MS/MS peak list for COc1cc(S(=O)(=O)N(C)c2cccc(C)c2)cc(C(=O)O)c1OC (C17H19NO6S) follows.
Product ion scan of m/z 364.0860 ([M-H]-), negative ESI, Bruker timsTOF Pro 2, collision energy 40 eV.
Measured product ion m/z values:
LOW ABUNDANCE (0-5%): 107.050	122.037	139.993	196.114 | LESS ABUNDANT (5-30%): 141.002	171.012	210.093 | ABUNDANT (30-100%): 120.082
CCS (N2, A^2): 182.1
